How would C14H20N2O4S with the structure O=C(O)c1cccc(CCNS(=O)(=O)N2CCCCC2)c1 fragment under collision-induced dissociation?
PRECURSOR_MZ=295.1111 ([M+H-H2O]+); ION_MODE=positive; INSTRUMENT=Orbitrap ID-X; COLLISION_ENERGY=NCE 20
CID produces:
79.0209 [86]  82.0648 [39]  83.0726 [86]  84.0804 [100]  98.0596 [49]  100.0753 [39]  295.1095 [52]
